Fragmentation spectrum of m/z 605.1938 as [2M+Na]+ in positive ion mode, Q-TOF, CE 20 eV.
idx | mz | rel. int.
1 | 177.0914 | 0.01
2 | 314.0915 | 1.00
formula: C14H14FN3O3
precursor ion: C28H28F2N6NaO6+
fragments: 314.0915 C14H14FN3NaO3+
groups: amide, alcohol, benzene ring, pyrrolidine, aryl fluoride
smiles: Cc1nc(C(=O)N2CC(O)CC2c2ccc(F)cc2)no1
